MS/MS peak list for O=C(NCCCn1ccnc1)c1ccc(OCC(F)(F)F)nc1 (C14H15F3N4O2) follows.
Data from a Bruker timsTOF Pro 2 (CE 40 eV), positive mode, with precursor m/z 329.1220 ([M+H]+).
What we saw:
176.0328, 2 <C7H5F3NO+>
204.0278, 100 <C8H5F3NO2+>
261.0856, 8 <C11H12F3N2O2+>
CCS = 179.4
